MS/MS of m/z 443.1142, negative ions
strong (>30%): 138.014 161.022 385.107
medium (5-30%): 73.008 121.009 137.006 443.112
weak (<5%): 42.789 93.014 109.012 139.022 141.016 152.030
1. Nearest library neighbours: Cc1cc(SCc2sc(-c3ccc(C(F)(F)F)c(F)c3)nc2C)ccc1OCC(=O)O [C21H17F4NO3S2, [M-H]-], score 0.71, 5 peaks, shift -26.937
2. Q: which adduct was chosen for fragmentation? [M-H]-
3. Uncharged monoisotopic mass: 444.1218
4. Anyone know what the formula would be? C21H23F3O5S
5. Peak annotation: 385.107 C19H20F3O3S-; 161.022 C7H4F3O-; 141.016 C7H3F2O-; 138.014 C7H6OS-; 137.006 C7H5OS-; 121.009 C7H2FO-; 73.008 C6H-
6. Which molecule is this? Seladelpar
7. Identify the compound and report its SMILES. CCOC(COc1ccc(C(F)(F)F)cc1)CSc1ccc(OCC(=O)O)c(C)c1
8. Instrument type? Orbitrap ID-X, MSn scans merged into one pseudo-MS2
9. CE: NCE 20/30/40/60 merged
